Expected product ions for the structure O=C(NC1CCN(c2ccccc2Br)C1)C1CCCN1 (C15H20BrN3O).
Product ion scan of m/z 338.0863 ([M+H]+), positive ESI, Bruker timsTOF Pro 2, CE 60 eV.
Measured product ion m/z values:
dominant (>30%): m/z 224.0076 / 221.9915 / 181.9605 / 154.9501 / 145.0892 / 144.0810 / 117.0579 / 70.0660
